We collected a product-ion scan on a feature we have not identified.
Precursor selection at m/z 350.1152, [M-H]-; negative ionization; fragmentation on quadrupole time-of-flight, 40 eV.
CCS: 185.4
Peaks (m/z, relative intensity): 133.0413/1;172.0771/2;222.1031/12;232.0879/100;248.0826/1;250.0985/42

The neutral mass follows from [M-H]- as 350.1152 + 1.0073 = 351.1225 Da.
Elemental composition C19H17N3O4 (+1.6 ppm, RDBE 13), picked from 77 formulas within 10 ppm.
Fragment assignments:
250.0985 C15H12N3O-, loss of C4H4O3
232.0879 C15H10N3-, loss of C4H6O4
222.1031 C14H12N3-, loss of C5H4O4
Candidate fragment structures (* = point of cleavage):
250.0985 *Nc1c(C)cccc1-c1nc2ccccc2nc1O
232.0879 *Nc1c(C)cccc1-c1nc2ccccc2nc1*
Confirmed: Cc1cccc(-c2nc3ccccc3nc2O)c1NC(=O)CCC(=O)O (C19H17N3O4).
